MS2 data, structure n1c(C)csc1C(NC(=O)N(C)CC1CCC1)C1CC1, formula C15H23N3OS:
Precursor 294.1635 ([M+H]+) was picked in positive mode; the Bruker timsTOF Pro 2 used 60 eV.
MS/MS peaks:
mz,intensity
137.030,100
150.038,44
152.053,22
112.022,21
113.029,14
136.022,8
118.066,7
119.073,6
80.050,6
72.003,6
78.034,5
70.995,4
117.058,4
104.050,4
73.011,4
111.027,3
85.011,3
91.055,3
68.050,3
